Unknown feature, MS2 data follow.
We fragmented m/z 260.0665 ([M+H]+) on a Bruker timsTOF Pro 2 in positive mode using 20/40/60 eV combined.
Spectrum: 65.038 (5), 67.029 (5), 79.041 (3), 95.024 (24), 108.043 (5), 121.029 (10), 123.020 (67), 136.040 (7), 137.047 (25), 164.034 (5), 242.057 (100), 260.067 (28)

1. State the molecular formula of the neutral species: C12H9N3O4
2. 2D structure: c1cc(=O)[nH]nc1C(=O)Nc1ccc2c(c1)OCO2
